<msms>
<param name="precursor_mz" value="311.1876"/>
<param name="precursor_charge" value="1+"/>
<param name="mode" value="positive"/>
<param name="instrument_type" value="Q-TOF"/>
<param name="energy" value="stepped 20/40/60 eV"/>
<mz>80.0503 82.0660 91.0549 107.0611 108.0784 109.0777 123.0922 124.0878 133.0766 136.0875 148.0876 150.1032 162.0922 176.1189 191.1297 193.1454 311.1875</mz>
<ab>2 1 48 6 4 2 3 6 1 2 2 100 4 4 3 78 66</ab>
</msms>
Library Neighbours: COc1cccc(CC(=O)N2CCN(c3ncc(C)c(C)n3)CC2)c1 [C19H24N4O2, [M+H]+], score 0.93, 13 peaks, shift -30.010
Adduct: [M+H]+
Formula: C18H22N4O
Rdbe: 10
Smiles: N(C(=O)CCC1(CCC#C)N=N1)C(c1ccccn1)C1CCC1
Name: 3-[3-(but-3-yn-1-yl)-3H-diazirin-3-yl]-N-[cyclobutyl(pyridin-2-yl)methyl]propanamide
